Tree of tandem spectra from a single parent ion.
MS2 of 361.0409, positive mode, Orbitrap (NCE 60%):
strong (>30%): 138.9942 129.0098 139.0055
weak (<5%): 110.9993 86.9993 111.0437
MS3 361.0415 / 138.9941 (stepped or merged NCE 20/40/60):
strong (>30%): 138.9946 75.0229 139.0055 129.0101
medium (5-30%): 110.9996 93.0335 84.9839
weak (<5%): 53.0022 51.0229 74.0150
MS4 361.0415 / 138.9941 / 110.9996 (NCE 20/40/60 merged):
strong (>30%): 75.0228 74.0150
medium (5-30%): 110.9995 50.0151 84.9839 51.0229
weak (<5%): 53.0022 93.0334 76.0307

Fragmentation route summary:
C17H14ClN2O3S+, minus C10H10N2O2S gives C7H4ClO+, minus CO gives C6H4Cl+
State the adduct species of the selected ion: [M+H]+
Formula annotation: C17H13ClN2O3S
Structure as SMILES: CSc1nc2cc3c(cc2n1C(=O)c1cccc(Cl)c1)OCCO3
